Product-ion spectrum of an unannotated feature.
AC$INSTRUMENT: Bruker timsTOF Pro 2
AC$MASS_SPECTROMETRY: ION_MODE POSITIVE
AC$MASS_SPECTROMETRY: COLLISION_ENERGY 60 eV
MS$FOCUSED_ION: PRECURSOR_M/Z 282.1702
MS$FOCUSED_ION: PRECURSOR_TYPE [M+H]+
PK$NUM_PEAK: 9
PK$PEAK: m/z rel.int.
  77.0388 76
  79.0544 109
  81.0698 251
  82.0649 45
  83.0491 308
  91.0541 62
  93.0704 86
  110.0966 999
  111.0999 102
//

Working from [M+H]+: M = 282.1702 - 1.0073 = 281.1629 Da.
Elemental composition C15H23NO4 (+0.8 ppm, RDBE 5), picked from 12 formulas within 10 ppm.
My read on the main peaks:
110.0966 C7H12N+, loss of C8H12O4
93.0704 C7H9+, loss of C8H15NO4
83.0491 C5H7O+, loss of C10H17NO3
81.0698 C6H9+, loss of C9H15NO4
79.0544 C6H7+, loss of C9H17NO4
We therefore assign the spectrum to O=C(O)C1C2CCCC2CN1C(=O)CCC1CCOC1, a compound of formula C15H23NO4.
